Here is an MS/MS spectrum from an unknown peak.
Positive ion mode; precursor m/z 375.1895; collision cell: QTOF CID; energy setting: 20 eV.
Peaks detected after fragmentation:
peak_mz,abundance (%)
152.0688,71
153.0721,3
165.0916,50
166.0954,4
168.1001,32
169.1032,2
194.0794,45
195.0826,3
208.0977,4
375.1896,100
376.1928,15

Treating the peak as [M+H]+ leaves a neutral of 375.1895 - 1.0073 = 374.1822 Da.
formula_candidates=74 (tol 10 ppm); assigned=C18H25F3N2O3; error=+1.3 ppm; rdbe=6
What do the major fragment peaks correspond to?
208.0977 C11H14NO3+, loss of C7H12F3N
194.0794 C8H11F3NO+, loss of C10H15NO2
168.1001 C7H13F3N+, loss of C11H13NO3
152.0688 C6H9F3N+, loss of C12H17NO3
Putative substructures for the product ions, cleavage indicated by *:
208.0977 *C(=O)NCCc1ccc(OC)cc1OC
194.0794 *C(=O)N1CCC(C(F)(F)F)C1(C)C
168.1001 *N1CCC(C(F)(F)F)C1(C)C
Taken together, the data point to CC1(C)C(C(F)(F)F)CCN1C(=O)NCCc1ccc(OC)cc1OC (C18H25F3N2O3).
